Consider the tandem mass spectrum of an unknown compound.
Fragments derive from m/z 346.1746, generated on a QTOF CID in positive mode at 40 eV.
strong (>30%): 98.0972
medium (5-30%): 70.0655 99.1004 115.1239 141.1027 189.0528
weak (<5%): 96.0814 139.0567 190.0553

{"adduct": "[M+H]+", "neutral_mass": "345.1664", "precursor_ion": "C16H23F3N3O2+", "fragments": "189.0528 C9H8F3O+, 141.1027 C7H13N2O+, 115.1239 C6H15N2+, 98.0972 C6H12N+, 70.0655 C4H8N+", "formula": "C16H22F3N3O2", "rdbe": "6", "groups": "methoxy; tertiary amine; urea; benzene ring; piperidine; trifluoromethyl", "smiles": "COc1ccc(C(NC(=O)NC2CCN(C)CC2)C(F)(F)F)cc1"}
